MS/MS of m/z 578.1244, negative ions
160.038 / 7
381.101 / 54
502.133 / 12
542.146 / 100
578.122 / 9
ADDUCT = [M+Cl]-
NEUTRAL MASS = 543.1552
FORMULA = C26H24F3N5O3S
FRAGMENTS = 542.146 C26H23F3N5O3S-; 160.038 C7H5F3N-
NEUTRAL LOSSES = ClH (hydrogen chloride) to 542.146
SMILES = NS(=O)(=O)c1ccc(-n2nc(CCCNC(=O)Nc3ccc(C(F)(F)F)cc3)cc2-c2ccccc2)cc1
NAME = PTUPB
INSTRUMENT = Orbitrap ID-X
COLLISION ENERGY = NCE 20
